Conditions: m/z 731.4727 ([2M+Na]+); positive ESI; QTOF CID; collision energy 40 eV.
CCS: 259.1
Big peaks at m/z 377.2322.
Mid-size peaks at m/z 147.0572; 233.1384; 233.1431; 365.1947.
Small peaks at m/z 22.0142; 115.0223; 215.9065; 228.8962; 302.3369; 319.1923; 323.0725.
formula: C21H30N4O
smiles: Cc1ccc(N2CCCC(NC(=O)C3C4CC5CC(C4)CC3C5)C2)nn1
